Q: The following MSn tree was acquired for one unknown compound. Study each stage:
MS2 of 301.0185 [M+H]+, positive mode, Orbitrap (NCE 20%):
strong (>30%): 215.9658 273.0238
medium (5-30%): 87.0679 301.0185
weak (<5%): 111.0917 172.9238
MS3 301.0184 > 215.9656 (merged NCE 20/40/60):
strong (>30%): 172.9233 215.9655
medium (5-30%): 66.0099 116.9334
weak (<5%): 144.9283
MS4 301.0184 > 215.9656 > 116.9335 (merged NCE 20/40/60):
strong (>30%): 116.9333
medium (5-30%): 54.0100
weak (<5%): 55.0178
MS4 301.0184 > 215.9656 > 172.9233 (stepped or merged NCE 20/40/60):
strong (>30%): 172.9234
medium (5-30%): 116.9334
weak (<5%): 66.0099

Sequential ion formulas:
C11H14BrN2O3+ -(C4H7NO)-> C7H7BrNO2+ -(C4H5NO2)-> C3H2Br+
C11H14BrN2O3+ -(C4H7NO)-> C7H7BrNO2+ -(C2H5N)-> C5H2BrO2+
What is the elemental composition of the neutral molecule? C11H13BrN2O3. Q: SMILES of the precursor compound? CCC1C(=O)NCCN1C(=O)c1ccc(Br)o1.
